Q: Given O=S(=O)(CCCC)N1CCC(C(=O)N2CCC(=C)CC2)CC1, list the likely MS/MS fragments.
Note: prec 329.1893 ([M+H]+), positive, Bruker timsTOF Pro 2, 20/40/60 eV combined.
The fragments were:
# INTENSE (>30%)
98.0977 [C6H12N+],204.1063 [C9H18NO2S+],329.1902 [C16H29N2O3S+]
# MODERATE (5-30%)
84.0820 [C5H10N+],150.0594 [C5H12NO2S+],152.1079 [C9H14NO+],232.1012 [C10H18NO3S+]
CCS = 178.5
